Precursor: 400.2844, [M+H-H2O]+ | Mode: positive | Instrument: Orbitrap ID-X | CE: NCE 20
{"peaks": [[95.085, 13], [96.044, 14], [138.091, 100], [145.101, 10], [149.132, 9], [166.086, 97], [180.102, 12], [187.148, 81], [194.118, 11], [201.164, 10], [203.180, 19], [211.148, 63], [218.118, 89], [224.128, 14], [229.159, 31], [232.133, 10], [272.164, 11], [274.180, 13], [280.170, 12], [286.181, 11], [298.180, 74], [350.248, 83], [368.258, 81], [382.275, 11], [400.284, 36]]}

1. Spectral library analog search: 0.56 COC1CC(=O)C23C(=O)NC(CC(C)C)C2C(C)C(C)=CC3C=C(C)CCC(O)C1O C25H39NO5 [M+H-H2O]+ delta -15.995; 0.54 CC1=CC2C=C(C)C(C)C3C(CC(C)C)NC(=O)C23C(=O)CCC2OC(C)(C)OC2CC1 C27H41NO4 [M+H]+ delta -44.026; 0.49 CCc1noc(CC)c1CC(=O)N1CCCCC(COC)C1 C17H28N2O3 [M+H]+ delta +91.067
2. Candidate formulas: C25H39NO4 (-0.5 ppm), C19H40N5O3P (+1.9 ppm), C22H40FNO5 (-3.3 ppm), C18H36F5N5 (-3.4 ppm); 13 CHNOPSFCl formulas within 5 ppm
3. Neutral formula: C25H39NO4
4. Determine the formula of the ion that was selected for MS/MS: C25H38NO3+
5. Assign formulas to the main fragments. 368.258 C24H34NO2+; 350.248 C24H32NO+; 218.118 C13H16NO2+
6. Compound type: Organoheterocyclic compounds > Isoindoles and derivatives > Isoindolines
7. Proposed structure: COC1CC(=O)C23C(=O)NC(CC(C)C)C2C(C)C(C)=CC3C=C(C)CCCC1O
